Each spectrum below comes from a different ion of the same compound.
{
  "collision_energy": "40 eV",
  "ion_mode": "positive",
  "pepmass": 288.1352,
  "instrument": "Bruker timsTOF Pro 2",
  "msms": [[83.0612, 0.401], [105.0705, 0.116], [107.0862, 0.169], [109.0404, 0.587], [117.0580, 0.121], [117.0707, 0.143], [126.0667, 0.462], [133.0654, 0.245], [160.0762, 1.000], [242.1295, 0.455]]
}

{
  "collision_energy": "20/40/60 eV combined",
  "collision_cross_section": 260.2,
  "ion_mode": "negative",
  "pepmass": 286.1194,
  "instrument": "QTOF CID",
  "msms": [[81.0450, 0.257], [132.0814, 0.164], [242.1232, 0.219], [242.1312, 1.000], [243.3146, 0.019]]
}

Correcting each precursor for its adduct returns 287.1279 from 288.1352 as [M+H]+; 287.1267 from 286.1194 as [M-H]-.
1. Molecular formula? C15H17N3O3
2. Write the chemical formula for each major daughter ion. from the [M-H]- precursor, 242.1312 C14H16N3O-, 132.0814 C9H10N-, 81.0450 C4H5N2-
3. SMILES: Cc1cccc(C(NC(=O)c2ccnn2C)C(=O)O)c1C
4. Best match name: 2-(2,3-dimethylphenyl)-2-[(1-methyl-1H-pyrazol-5-yl)formamido]acetic acid
